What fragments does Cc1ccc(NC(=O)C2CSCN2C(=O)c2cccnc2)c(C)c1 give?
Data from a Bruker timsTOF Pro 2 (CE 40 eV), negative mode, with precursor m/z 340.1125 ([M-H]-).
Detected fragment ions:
78.0352 ... 23 <C5H4N->
84.9760 ... 100 <C3HOS->
120.0825 ... 44 <C8H10N->
138.0024 ... 19
147.0574 ... 50 <C8H7N2O->
161.0367 ... 24 <C8H5N2O2->
206.0654 ... 84 <C11H12NOS->
225.1030 ... 18
